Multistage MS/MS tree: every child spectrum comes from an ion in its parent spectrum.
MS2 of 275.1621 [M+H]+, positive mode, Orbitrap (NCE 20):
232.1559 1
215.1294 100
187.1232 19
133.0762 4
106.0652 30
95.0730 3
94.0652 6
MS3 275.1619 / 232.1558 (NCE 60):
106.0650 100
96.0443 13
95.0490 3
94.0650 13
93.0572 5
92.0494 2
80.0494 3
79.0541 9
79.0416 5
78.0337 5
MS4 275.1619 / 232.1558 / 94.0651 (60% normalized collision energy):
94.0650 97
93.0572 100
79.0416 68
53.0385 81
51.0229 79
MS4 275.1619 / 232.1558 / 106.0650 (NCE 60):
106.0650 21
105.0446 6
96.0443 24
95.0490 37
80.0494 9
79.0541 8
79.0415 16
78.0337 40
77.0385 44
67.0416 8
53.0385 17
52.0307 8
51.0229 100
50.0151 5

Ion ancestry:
C13H19N6O+, minus CHNO gives C12H18N5+, minus C6H10N4 gives C6H8N+
C13H19N6O+, minus CHNO gives C12H18N5+, minus C5H10N4 gives C7H8N+
{"formula": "C13H18N6O", "smiles": "CC(C)(NC(N)=O)c1cn(CCc2cccnc2)nn1"}
